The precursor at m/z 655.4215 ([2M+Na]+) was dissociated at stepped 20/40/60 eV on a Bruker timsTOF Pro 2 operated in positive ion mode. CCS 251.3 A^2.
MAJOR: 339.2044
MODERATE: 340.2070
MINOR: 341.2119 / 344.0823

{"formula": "C19H28N2O2", "precursor_ion": "C38H56N4NaO4+"}
